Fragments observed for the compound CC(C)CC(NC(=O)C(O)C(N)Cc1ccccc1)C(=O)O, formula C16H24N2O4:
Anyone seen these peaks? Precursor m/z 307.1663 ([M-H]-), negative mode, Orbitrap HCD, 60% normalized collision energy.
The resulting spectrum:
W below 5%: 41.9981, 115.0548, 122.0241 | M 5-30%: 82.0657, 91.0548, 114.0919, 131.0496 | S above 30% of base peak: 130.0866
